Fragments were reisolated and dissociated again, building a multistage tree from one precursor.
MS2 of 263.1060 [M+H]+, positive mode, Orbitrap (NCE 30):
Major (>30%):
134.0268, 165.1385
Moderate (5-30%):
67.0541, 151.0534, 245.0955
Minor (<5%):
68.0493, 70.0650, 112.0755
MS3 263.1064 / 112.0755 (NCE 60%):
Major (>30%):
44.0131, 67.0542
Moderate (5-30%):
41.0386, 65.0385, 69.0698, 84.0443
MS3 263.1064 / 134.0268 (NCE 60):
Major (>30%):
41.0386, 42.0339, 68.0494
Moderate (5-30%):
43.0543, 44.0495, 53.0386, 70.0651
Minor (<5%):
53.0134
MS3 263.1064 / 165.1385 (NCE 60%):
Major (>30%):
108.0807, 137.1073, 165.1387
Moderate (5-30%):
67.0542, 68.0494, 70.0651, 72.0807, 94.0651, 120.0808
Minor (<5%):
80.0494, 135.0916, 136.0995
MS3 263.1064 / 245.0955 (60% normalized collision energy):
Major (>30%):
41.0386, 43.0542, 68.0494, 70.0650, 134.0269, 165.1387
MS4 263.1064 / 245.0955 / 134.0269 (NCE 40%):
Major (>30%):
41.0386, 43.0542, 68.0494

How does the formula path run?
C10H19N2O4S+, minus C4H9NO3S gives C6H10NO+
C10H19N2O4S+, minus C6H11NO2 gives C4H8NO2S+
C10H19N2O4S+, minus H2O gives C10H17N2O3S+, minus C6H9NO gives C4H8NO2S+
{"formula": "C10H18N2O4S", "smiles": "O=C(O)C1CCC(NS(=O)(=O)N2CCCC2)C1"}
